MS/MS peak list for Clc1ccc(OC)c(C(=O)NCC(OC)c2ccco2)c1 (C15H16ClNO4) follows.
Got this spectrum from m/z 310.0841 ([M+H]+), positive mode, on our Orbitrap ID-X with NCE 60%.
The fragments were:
169.0051;1.00 [C8H6ClO2+] 139.0056;0.11 125.9865;0.09 [C6H3ClO+] 129.0099;0.05 [C6H6ClO+] 113.0150;0.05 [C6H6Cl+] 95.0488;0.05 [C6H7O+] 171.9923;0.04
